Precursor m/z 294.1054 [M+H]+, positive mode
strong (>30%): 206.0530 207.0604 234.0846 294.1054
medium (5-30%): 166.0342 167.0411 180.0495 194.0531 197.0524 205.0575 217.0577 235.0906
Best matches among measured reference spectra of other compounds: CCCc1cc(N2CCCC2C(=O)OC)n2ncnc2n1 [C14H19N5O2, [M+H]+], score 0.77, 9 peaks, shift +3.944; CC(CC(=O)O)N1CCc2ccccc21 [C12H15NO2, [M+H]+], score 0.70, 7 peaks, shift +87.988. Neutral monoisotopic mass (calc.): 293.0976. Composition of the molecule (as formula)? C14H13F2N3O2. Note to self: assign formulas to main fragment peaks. 234.0846 C12H10F2N3+, 206.0530 C10H6F2N3+, 166.0342 C8H4F2N2+. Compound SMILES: c1(F)cc2ncnc(N3CCCC3C(=O)OC)c2cc1F. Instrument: Bruker timsTOF Pro 2. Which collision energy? 40 eV. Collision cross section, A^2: 160.4.
